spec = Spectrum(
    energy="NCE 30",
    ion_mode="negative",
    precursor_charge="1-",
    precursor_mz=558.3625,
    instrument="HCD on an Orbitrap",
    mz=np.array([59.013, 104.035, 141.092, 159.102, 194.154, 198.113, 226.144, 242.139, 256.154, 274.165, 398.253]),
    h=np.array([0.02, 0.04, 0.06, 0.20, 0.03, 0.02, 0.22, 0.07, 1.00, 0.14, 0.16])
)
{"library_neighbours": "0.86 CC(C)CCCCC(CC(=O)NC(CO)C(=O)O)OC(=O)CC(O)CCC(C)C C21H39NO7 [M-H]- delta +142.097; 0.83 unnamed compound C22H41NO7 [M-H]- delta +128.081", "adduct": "[M-H]-", "formula": "C29H53NO9", "fragments": "398.253 C21H36NO6-; 274.165 C13H24NO5-; 256.154 C13H22NO4-; 226.144 C12H20NO3-; 159.102 C8H15O3-", "diagnostic_ions": "59.013 = acetate or sugar cross-ring ion", "smiles": "CC(C)CCCCC(CC(=O)NC(CO)C(=O)O)OC(=O)CC(CCC(C)C)OC(=O)CC(O)CCC(C)C"}
